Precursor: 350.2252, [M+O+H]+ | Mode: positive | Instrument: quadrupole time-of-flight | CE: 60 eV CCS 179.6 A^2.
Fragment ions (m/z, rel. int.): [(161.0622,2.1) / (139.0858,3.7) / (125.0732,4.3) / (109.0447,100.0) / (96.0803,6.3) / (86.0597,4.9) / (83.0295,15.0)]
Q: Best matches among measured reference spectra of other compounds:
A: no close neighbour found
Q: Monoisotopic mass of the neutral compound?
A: 333.2216
Q: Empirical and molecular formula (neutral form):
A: C19H28FN3O
Q: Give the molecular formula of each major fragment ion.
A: 109.0447 C7H6F+, 96.0803 C6H10N+, 86.0597 C4H8NO+
Q: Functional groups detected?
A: amide; primary amine; tertiary amine; benzene ring; piperidine; pyrrolidine; aryl fluoride
Q: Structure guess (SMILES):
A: c1cc(CN2CCCC2C(=O)N2CCCC(C(C)N)C2)ccc1F
Q: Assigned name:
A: 1-(1-{1-[(4-fluorophenyl)methyl]pyrrolidine-2-carbonyl}piperidin-3-yl)ethan-1-amine
